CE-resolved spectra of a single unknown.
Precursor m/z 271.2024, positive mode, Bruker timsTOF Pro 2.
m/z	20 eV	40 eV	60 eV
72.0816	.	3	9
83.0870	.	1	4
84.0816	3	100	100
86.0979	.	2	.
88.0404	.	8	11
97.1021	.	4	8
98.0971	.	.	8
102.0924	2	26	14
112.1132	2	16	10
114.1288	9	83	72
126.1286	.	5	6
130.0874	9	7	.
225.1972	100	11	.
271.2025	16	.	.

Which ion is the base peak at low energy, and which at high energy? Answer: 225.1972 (C13H25N2O+) and 84.0816 (C5H10N+), respectively.
Q: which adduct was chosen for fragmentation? [M+H]+. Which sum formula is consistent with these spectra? C14H26N2O3. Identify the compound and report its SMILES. CCCC(NCC(=O)N1CC(C)CC(C)C1)C(=O)O.
